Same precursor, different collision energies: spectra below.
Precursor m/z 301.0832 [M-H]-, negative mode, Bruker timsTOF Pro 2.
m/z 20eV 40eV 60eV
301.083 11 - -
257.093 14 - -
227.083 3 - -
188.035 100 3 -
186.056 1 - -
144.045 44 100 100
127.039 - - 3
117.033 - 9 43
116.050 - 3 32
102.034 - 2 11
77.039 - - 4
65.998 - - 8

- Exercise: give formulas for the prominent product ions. 257.093 C14H13N2O3-; 144.045 C9H6NO-; 116.050 C8H6N-
- What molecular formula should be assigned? C15H14N2O5
- Enter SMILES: O=C(O)C1COCCN1C(=O)c1coc(-c2ccccc2)n1
